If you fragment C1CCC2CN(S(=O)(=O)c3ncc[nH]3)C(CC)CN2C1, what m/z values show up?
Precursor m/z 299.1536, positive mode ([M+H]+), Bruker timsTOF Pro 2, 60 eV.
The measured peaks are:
<pre>
98.0969	999
96.0814	91
139.1237	66
70.0658	55
110.0970	54
84.0812	42
82.0660	32
138.1157	27
167.1554	23
138.1285	22
</pre>
